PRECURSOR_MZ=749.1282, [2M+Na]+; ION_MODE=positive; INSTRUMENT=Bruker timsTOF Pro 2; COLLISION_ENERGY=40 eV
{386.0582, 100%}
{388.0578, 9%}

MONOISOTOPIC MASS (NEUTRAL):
363.0689
Write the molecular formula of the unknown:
C16H14FN3O4S
